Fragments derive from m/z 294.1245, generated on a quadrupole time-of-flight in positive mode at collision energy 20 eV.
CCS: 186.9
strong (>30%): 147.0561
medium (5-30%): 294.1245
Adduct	[M+H]+
Candidate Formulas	C11H21Cl2N5 (-0.6 ppm), C6H18ClF2N7O2 (-2.2 ppm), C17H15N3O2 (+2.7 ppm), C9H20ClN7S (-5.9 ppm); 27 CHNOPSFCl formulas within 10 ppm
Formula	C17H15N3O2
Fragments	147.0561 C8H7N2O+
Smiles	Cc1ccc(CNC(=O)c2cc(-c3cccnc3)on2)cc1
